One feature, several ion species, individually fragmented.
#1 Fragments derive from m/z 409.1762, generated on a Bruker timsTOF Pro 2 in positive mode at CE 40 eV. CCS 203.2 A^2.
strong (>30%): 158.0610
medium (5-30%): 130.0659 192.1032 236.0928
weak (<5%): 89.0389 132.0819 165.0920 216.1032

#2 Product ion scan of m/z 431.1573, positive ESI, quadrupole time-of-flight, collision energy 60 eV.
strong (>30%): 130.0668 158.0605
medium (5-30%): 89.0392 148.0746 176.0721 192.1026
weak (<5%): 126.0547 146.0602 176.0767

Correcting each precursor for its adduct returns 408.1689 from 409.1762 as [M+H]+, 408.1681 from 431.1573 as [M+Na]+.
Formula	C23H24N2O5
Fragments	from the [M+Na]+ precursor, 192.1026 C11H14NO2+; 176.0721 C10H10NO2+; 158.0605 C10H8NO+; 130.0668 C9H8N+; 89.0392 C7H5+
Smiles	COc1cc2c(cc1OC)C(CC(=O)O)N(C(=O)c1cc3ccccc3n1C)CC2
